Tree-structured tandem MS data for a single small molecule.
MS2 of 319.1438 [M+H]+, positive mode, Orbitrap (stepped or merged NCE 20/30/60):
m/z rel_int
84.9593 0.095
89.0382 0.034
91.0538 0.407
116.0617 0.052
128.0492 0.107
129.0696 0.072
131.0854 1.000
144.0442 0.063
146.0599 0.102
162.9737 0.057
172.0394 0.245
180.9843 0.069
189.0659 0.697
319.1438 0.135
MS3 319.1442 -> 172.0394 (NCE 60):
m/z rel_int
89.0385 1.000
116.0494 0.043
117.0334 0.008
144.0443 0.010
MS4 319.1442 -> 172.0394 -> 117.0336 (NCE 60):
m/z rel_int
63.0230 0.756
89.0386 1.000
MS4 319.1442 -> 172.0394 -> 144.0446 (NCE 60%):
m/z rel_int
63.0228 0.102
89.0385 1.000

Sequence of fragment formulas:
C20H19N2O2+ -(C10H13N)-> C10H6NO2+ -(C2HNO)-> C8H5O+
C20H19N2O2+ -(C10H13N)-> C10H6NO2+ -(CO)-> C9H6NO+
1. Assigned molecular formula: C20H18N2O2
2. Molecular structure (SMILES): CC1Cc2ccccc2C1NC(=O)c1c[nH]c(=O)c2ccccc12
